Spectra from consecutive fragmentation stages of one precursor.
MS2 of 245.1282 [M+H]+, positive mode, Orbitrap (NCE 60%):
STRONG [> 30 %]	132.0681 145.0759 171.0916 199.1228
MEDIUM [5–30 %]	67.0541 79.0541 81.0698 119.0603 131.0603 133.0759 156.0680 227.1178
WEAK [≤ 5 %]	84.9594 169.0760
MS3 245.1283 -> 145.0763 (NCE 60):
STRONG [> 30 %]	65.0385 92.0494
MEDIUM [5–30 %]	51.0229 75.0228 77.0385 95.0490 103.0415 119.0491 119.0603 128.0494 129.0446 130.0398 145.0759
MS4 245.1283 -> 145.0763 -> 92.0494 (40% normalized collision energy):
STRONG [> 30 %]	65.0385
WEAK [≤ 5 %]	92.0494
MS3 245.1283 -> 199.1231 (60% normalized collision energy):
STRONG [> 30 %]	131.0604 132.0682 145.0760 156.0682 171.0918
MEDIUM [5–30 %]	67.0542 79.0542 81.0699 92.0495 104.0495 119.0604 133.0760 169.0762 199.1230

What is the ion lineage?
C14H17N2O2+ -(C5H8O2)-> C9H9N2+ -(C3H3N)-> C6H6N+
C14H17N2O2+ -(CH2O2)-> C13H15N2+
Question: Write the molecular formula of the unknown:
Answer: C14H16N2O2
Question: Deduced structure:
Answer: O=C(O)C1CCCCC1c1nc2ccccc2[nH]1
